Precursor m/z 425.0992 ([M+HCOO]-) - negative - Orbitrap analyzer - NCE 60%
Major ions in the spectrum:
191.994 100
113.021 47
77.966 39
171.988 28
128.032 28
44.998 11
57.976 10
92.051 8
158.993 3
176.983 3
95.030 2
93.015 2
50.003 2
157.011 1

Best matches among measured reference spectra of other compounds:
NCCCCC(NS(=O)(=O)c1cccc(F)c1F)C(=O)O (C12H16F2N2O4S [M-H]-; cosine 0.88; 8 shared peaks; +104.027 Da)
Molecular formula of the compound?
C18H18F2N2O3S
Annotation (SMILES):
O=C(Nc1ccccc1)C1CCN(S(=O)(=O)c2cccc(F)c2F)CC1
Compound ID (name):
1-(2,3-difluorobenzenesulfonyl)-N-phenylpiperidine-4-carboxamide
